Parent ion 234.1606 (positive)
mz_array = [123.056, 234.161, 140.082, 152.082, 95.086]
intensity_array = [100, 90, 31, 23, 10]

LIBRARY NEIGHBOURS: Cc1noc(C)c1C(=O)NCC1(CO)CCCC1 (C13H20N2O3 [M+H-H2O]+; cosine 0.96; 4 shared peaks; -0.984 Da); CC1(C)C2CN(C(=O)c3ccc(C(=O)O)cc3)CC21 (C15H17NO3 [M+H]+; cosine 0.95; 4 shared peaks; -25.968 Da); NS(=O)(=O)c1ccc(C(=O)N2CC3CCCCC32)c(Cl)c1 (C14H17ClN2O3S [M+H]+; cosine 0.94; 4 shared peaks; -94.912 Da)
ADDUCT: [M+H-H2O]+
CANDIDATE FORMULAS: C13H21N3O2 (+2.0 ppm), C11H26NO3P (-4.5 ppm), C12H26ClNO2 (-5.2 ppm), C8H22ClN7 (+5.4 ppm); 5 CHNOPSFCl formulas within 10 ppm
FORMULA: C13H21N3O2
SMILES: Cn1nc(C(=O)NCC2CCCCC2O)cc1C
INSTRUMENT: Bruker timsTOF Pro 2
COLLISION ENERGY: 20 eV
CCS: 152.2
